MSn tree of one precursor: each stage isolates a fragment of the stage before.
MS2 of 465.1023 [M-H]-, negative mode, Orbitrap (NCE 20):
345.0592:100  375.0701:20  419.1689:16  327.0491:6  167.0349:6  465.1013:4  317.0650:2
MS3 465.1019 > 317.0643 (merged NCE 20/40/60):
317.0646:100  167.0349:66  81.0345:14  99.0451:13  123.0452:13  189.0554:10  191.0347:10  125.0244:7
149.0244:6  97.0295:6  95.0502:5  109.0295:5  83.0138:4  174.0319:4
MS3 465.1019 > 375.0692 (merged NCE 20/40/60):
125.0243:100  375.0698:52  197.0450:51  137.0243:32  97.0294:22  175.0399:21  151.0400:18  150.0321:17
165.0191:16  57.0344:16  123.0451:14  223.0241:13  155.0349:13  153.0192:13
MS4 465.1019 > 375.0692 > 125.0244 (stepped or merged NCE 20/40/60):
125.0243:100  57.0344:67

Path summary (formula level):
C21H21O12- -(C5H8O5)-> C16H13O7-
C21H21O12- -(C3H6O3)-> C18H15O9- -(C12H10O6)-> C6H5O3-
formula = C21H22O12
class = Phenylpropanoids and polyketides > Flavonoids > Flavonoid glycosides
smiles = O=C1c2c(cc(O)c(C3OC(CO)C(O)C(O)C3O)c2O)OC(c2ccc(O)c(O)c2)C1O
name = Ulmoside A
